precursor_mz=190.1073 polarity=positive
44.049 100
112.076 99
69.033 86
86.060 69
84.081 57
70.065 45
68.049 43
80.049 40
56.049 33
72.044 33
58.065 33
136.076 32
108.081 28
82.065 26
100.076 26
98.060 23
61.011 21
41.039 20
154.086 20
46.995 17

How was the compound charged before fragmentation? [M+H]+. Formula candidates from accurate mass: C8H15NO4 (-0.4 ppm). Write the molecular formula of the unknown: C8H15NO4. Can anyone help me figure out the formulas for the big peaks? 112.076 C6H10NO+, 69.033 C4H5O+, 44.049 C2H6N+. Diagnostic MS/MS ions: 84.081 = tetrahydropyridinium (piperidine type); 70.065 = pyrrolinium (proline/pyrrolidine immonium). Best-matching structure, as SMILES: OC1CN2CCC(O)C2C(O)C1O. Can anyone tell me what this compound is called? castanospermine. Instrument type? Orbitrap ID-X. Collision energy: NCE 60%.
